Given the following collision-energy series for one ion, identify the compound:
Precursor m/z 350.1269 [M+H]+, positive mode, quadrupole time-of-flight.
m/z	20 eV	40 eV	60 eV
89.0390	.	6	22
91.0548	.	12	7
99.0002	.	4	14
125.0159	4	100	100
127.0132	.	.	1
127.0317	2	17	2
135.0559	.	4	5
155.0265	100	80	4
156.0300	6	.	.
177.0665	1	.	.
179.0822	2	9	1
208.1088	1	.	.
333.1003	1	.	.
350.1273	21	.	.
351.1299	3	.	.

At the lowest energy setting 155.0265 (C8H8ClO+) is the base peak; at the highest, 125.0159 (C7H6Cl+) is.
MS2 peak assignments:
155.0265 C8H8ClO+; 127.0317 C7H8Cl+; 125.0159 C7H6Cl+; 99.0002 C5H4Cl+; 91.0548 C7H7+; 89.0390 C7H5+
Neutral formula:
C17H20ClN3O3
Connectivity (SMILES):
COc1c(Cl)cccc1CNC(=O)c1n[nH]c2c1CC(C)OC2C
